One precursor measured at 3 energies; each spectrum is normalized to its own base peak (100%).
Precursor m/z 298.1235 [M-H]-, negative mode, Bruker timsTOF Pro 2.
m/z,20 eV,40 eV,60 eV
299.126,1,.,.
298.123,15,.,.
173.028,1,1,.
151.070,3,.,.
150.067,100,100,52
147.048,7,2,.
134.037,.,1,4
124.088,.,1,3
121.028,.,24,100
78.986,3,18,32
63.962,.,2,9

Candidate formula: C13H21N3O3S. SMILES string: CCCc1cc(NC(=O)CS(=O)(=O)C2CCCC2)n[nH]1.
